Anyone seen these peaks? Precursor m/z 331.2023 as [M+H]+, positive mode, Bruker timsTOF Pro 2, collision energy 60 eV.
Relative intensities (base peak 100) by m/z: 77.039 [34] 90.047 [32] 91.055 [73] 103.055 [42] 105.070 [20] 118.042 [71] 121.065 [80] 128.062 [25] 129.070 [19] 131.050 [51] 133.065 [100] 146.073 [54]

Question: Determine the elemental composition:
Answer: C19H26N2O3
Question: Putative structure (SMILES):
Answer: C=CC1OCCC1CNC(=O)NC1(c2cccc(OC)c2)CCC1
